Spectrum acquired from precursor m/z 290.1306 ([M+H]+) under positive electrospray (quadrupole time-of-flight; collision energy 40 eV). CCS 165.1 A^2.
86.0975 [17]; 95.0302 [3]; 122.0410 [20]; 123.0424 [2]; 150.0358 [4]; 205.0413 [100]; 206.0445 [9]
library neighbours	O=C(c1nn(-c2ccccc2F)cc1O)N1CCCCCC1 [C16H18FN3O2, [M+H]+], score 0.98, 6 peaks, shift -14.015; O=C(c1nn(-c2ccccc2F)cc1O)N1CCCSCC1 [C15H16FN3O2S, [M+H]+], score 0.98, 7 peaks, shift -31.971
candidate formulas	C10H19F4N3S (-0.9 ppm), C9H22Cl2FN5 (-1.1 ppm), C15H16FN3O2 (+2.3 ppm), C10H17ClFN7 (+5.3 ppm), C10H16F5N3O (+6.8 ppm); 25 CHNOPSFCl formulas within 10 ppm
formula	C15H16FN3O2
fragments	205.0413 C10H6FN2O2+, 86.0975 C5H12N+
smiles	O=C(c1nn(-c2ccccc2F)cc1O)N1CCCCC1
name	1-(2-fluorophenyl)-3-(piperidine-1-carbonyl)-1H-pyrazol-4-ol
